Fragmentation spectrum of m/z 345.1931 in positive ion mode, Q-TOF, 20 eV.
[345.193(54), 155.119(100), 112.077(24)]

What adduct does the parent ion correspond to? [M+H]+. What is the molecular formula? C18H24N4O3. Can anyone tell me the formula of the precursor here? C18H25N4O3+. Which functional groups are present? methoxy; tertiary amine; benzene ring; morpholine; pyrrolidine. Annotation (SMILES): COc1cc(-c2noc(CN3CC4OCCN(C)C4C3)n2)ccc1C.
